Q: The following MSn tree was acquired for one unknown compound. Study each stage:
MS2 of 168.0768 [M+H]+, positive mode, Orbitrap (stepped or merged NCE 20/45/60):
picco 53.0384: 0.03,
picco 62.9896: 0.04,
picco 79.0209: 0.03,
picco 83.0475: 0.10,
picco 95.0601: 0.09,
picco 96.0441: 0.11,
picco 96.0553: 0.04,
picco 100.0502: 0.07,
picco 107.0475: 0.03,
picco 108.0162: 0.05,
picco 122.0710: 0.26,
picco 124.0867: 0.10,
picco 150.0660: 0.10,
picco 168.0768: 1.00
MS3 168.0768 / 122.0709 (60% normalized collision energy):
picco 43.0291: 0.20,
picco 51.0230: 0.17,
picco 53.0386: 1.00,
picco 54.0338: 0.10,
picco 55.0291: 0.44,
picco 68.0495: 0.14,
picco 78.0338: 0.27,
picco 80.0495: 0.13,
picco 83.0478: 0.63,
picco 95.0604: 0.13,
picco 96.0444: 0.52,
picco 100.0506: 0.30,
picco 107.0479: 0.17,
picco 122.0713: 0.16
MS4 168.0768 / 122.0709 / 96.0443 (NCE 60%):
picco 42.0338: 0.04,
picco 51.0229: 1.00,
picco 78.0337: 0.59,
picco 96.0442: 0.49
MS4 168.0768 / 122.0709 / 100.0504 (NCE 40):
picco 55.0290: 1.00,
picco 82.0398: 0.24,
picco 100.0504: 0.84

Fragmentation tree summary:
C7H10N3O2+, minus CH2O2 gives C6H8N3+
{"formula": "C7H9N3O2", "smiles": "O=C(O)C1CCc2nncn2C1"}
